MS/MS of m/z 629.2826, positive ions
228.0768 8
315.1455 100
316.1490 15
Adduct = [2M+H]+
Formula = C16H18N4O3
Fragments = 315.1455 C16H19N4O3+; 228.0768 C12H10N3O2+
Name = N-[4-methyl-3-(morpholine-4-carbonyl)phenyl]-1H-imidazole-5-carboxamide
Smiles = Cc1ccc(NC(=O)c2cnc[nH]2)cc1C(=O)N1CCOCC1
Instrument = Bruker timsTOF Pro 2
Collision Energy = 20 eV
Ccs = 253.7
